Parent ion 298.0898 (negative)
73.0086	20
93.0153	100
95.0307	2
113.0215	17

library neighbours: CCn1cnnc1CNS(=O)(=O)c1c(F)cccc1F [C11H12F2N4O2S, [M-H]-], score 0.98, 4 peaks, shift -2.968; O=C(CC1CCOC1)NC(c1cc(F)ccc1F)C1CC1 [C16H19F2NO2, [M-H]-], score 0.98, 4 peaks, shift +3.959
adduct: [M-H]-
neutral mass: 299.0969
candidate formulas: C14H15F2NO4 (+0.5 ppm), C9H16ClF2N5O2 (+3.4 ppm), C9H15F6NO3 (+4.9 ppm), C10H17N7S2 (-5.4 ppm), C20H13NO2 (+8.2 ppm); 38 CHNOPSFCl formulas within 10 ppm
formula: C14H15F2NO4
precursor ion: C14H14F2NO4-
smiles: C(=O)(O)CN(C(=O)c1cc(F)ccc1F)C1CCOCC1
instrument: Bruker timsTOF Pro 2
collision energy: 60 eV
ccs: 166.8
